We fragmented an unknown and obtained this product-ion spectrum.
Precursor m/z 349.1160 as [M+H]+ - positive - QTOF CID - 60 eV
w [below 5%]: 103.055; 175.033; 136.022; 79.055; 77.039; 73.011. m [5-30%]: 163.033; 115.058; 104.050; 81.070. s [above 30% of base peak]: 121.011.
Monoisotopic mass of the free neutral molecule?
348.1079
Any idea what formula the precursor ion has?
C16H21N4OS2+
Q: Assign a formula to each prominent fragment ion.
175.033 C9H7N2S+, 163.033 C8H7N2S+, 115.058 C6H11S+, 81.070 C6H9+, 79.055 C6H7+
Which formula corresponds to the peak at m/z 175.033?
C9H7N2S+
Name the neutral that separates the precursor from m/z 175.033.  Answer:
C7H14N2OS
Is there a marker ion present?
77.039 = phenyl
Empirical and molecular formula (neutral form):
C16H20N4OS2
In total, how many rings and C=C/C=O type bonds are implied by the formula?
9
Which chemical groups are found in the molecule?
urea; thioether; benzene ring
Molecular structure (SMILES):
c1(-c2ccccc2)nnc(CNC(=O)NCC2(C)CCCS2)s1
